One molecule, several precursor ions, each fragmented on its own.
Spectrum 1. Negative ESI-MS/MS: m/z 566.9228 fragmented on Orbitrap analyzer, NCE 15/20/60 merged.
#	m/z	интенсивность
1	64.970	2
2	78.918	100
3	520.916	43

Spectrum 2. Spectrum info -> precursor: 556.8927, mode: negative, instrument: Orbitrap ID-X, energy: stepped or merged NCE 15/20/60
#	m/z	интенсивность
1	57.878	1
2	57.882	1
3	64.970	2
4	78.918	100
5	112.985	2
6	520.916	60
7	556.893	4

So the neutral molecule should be 521.9246 from 566.9228 as [M+HCOO]-, 521.9233 from 556.8927 as [M+Cl]-.
1. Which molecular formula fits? C20H16Br2N2O3S
2. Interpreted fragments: from the [M+Cl]- precursor, 520.916 C20H15Br2N2O3S-; 78.918 Br-
3. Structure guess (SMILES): c1c(C(=O)Nc2ccc(Br)cc2)ccc(Br)c1S(=O)(=O)NCc1ccccc1
4. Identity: RS-1
